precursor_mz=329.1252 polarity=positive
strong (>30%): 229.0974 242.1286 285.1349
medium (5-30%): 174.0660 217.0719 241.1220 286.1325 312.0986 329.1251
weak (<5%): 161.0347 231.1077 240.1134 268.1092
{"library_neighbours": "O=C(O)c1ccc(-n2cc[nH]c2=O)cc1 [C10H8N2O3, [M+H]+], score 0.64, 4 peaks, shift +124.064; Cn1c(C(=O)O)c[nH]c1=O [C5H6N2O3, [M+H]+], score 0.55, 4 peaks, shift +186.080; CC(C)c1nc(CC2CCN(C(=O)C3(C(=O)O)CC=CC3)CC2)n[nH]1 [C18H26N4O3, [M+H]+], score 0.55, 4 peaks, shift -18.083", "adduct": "[M+H-NH3]+", "neutral_mass": "345.1437", "candidate_formulas": "C16H25ClFN3S (+0.9 ppm), C16H19N5O4 (+2.2 ppm), C15H24ClN3O4 (-3.1 ppm), C12H21FN7O2P (-9.7 ppm); 54 CHNOPSFCl formulas within 10 ppm", "formula": "C16H19N5O4", "fragments": "285.1349 C15H17N4O2+; 242.1286 C14H16N3O+; 229.0974 C13H13N2O2+; 217.0719 C10H9N4O2+; 174.0660 C9H8N3O+", "smiles": "NC(=O)C(NC(=O)c1ccc2c(c1)[nH]c(=O)n2C1CCCC1)C(N)=O", "instrument": "Bruker timsTOF Pro 2", "collision_energy": "20 eV", "ccs": "181.8"}
